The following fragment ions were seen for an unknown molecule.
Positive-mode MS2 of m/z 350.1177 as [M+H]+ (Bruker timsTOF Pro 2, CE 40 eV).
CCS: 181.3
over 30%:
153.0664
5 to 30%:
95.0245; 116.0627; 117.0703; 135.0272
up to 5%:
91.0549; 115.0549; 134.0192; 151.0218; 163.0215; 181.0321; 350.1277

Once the [M+H]+ adduct is accounted for, M = 350.1177 - 1.0073 = 349.1104 Da.
Taking C16H19N3O4S from the 87 candidates at 10 ppm (+2.3 ppm error, RDBE 9).
Annotated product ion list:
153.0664 C7H9N2O2+, loss of C9H11NO2S
135.0272 C8H7S+, loss of C8H13N3O4
117.0703 C9H9+, loss of C7H11N3O4S
116.0627 C9H8+, loss of C7H12N3O4S
95.0245 C4H3N2O+, loss of C12H17NO3S
Product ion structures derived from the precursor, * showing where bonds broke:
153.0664 *C(=O)c1ccn(CCOC)n1
95.0245 *C(=O)c1ccn(*)n1
Pretty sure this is COCCn1ccc(C(=O)NC2CCS(=O)(=O)c3ccccc32)n1 - formula checks out as C16H19N3O4S.
